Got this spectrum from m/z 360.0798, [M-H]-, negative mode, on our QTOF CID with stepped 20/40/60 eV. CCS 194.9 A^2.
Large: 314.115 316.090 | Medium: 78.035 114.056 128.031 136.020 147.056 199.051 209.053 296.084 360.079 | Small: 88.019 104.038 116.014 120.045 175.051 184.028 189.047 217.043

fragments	316.090 C16H12F2N3O2-, 136.020 C7H3FNO-, 114.056 C5H8NO2-
formula	C17H13F2N3O4
rdbe	12
groups	carboxylic acid; amide; lactam; benzene ring; pyridine; aryl fluoride
smiles	O=C(NC1CCN(c2c(F)cccc2F)C1=O)c1ccc(C(=O)O)nc1
